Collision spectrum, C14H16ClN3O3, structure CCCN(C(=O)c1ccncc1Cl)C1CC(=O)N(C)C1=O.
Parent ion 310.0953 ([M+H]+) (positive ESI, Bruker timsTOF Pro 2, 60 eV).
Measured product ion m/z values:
140.9982	4
139.9907	6
130.0063	5
119.0611	3
114.0114	100
113.0359	4
113.0035	50
112.0397	4
111.9960	12
84.9850	5
79.0421	8
78.0347	26
Ion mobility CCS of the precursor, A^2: 174.5
